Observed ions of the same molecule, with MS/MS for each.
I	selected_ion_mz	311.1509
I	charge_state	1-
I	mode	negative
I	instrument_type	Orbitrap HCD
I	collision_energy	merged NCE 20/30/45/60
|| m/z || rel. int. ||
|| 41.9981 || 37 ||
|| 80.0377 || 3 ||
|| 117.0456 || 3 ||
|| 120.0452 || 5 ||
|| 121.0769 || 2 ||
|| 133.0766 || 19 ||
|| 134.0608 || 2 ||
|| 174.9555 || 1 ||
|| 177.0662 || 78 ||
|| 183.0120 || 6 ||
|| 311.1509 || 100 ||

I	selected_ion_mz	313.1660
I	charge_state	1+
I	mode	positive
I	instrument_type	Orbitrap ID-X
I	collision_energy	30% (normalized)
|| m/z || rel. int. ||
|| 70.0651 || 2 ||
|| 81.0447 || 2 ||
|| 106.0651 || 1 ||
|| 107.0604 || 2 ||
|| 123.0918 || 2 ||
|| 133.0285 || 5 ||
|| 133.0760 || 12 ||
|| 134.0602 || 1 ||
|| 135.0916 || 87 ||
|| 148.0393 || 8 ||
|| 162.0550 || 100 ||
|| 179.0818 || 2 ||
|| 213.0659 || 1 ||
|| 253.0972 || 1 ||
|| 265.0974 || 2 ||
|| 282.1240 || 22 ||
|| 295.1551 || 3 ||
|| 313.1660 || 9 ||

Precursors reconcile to 312.1582 from 311.1509 as [M-H]-; 312.1587 from 313.1660 as [M+H]+.
FORMULA: C17H20N4O2
FRAGMENTS: from the [M-H]- precursor, 177.0662 C9H9N2O2-, 133.0766 C8H9N2-, 120.0452 C7H6NO-, 117.0456 C7H5N2-, 41.9981 CNO-
SMILES: CNC(=O)c1cccc(C(=O)N2CCCCC2c2ccn[nH]2)c1
